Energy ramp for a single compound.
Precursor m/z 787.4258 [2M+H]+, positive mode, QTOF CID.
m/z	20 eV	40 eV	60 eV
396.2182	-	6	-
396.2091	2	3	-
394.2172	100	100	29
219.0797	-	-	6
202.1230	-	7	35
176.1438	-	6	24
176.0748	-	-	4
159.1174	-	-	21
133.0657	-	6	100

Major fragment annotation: 202.1230 C13H16NO+; 176.1438 C12H18N+; 159.1174 C12H15+. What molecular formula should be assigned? C20H31N3O3S. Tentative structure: Cc1ccc(C2CCN(C(=O)NCC3CCN(S(C)(=O)=O)CC3)C2)c(C)c1.
